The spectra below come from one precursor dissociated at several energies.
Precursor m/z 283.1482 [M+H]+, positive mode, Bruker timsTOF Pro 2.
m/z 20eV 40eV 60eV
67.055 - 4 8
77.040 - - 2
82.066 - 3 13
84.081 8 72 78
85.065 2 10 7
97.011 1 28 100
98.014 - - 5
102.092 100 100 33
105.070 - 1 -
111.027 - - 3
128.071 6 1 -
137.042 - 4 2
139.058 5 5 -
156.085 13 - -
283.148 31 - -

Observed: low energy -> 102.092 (C5H12NO+) base peak; high energy -> 97.011 (C5H5S+) base peak.
{"fragments": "156.085 C8H14NS+; 102.092 C5H12NO+; 97.011 C5H5S+; 84.081 C5H10N+; 82.066 C5H8N+", "formula": "C14H22N2O2S", "smiles": "CC(CNC(=O)N1CCCC1CO)Cc1cccs1", "name": "(2R)-2-(hydroxymethyl)-N-[2-methyl-3-(thiophen-2-yl)propyl]pyrrolidine-1-carboxamide"}
